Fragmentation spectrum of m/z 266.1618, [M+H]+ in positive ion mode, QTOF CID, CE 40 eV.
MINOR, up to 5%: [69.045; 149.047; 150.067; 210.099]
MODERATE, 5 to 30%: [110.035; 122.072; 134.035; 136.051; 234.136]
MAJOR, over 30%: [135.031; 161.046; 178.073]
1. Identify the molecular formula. C12H19N5O2
2. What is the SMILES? COCCN(CC(C)C)c1nc(=O)c2cn[nH]c2[nH]1
